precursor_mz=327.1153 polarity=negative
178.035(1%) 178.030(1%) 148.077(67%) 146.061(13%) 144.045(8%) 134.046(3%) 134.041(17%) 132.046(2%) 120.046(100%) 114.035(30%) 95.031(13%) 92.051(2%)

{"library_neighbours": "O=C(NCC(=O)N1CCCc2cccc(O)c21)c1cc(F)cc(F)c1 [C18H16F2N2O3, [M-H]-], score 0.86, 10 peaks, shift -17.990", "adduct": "[M-H]-", "formula": "C18H17FN2O3", "smiles": "O=C(NCC(=O)N1CCCc2cccc(O)c21)c1cccc(F)c1", "instrument": "Bruker timsTOF Pro 2", "collision_energy": "60 eV", "ccs": "176.8"}
